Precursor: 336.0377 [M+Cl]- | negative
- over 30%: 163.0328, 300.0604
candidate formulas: C8H20N3O3PS2 (-0.2 ppm), C14H14ClF2NO2 (+0.6 ppm), C15H12FN3OS (-0.7 ppm), C10H15F3NO4P (-2.6 ppm), C17H16ClNS (-3.0 ppm); 24 CHNOPSFCl formulas within 5 ppm
formula: C15H12FN3OS
precursor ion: C15H12ClFN3OS-
smiles: Cc1ccc2nc(NC(=O)Nc3ccc(F)cc3)sc2c1
instrument: Orbitrap ID-X
collision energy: NCE 20
